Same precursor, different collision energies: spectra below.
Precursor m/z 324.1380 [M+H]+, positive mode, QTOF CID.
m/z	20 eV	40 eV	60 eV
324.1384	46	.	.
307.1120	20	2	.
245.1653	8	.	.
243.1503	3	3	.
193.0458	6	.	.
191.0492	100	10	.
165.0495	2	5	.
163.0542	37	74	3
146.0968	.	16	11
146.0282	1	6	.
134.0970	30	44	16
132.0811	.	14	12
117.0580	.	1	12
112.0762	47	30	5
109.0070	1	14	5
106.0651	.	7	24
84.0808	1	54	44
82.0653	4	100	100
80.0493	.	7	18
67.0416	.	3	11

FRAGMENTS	307.1120 C15H19N2O3S+; 146.0968 C10H12N+; 134.0970 C9H12N+; 132.0811 C9H10N+; 117.0580 C8H7N+; 112.0762 C6H10NO+; 106.0651 C7H8N+; 84.0808 C5H10N+
FORMULA	C15H21N3O3S
SMILES	O=S(N)(=O)N1CCC(C(=O)N2c3ccccc3CC2C)CC1
